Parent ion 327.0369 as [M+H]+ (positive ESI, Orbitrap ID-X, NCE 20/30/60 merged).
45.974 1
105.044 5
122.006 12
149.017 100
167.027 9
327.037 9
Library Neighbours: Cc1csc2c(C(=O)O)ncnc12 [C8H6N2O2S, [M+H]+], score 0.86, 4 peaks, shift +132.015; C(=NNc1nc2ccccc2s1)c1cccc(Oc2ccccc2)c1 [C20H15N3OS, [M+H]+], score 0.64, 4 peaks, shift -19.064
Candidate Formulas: C15H10N4OS2 (+0.1 ppm), C11H7FN4O7 (-0.8 ppm), C7H3F5N8O2 (-0.9 ppm); 54 CHNOPSFCl formulas within 5 ppm
Formula: C15H10N4OS2
Rdbe: 13
Smiles: O=c1nc(SCc2cccc3nsnc23)[nH]c2ccccc12
